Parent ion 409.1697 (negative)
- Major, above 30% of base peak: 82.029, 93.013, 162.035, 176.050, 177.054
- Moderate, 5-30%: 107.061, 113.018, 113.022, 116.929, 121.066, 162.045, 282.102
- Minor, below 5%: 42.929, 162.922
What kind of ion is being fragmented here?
[M+HCOO]-
Neutral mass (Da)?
364.1711
Give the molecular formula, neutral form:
C18H22F2N4O2
Q: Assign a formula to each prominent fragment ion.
113.022 C6H3F2-; 107.061 C6H7N2-; 93.013 C6H2F-; 82.029 C4H4NO-
Molecular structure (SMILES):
CCC(NC(=O)N1CCOC(c2cnn(C)c2)C1)c1ccc(F)cc1F
Which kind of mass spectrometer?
Bruker timsTOF Pro 2
CE:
60 eV
Collision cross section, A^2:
205.8
